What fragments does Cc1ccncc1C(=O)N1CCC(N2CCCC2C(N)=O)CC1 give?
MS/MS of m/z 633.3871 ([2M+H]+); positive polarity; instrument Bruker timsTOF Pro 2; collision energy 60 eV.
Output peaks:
strong (>30%): 272.1759 [C16H22N3O+] 110.0956 [C7H12N+]
medium (5-30%): 201.1021 [C12H13N2O+]
CCS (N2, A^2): 238.0
